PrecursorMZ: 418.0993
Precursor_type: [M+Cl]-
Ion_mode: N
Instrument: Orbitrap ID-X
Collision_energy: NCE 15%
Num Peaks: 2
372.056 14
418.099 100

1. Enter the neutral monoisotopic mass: 383.1304
2. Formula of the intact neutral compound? C20H21N3O3S
3. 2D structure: O=C(NCCn1cnc2ccsc2c1=O)C1(c2ccccc2)CCOCC1
